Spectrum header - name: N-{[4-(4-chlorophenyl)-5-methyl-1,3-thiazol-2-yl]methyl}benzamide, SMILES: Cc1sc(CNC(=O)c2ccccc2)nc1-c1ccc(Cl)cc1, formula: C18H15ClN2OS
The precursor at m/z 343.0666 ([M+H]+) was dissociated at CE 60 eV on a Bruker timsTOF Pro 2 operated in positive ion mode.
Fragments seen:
peak(77.039, 100) [C6H5+] peak(181.996, 60) peak(105.034, 47) [C7H5O+] peak(180.988, 23)
peak(147.027, 22) peak(182.991, 15) peak(138.024, 14)
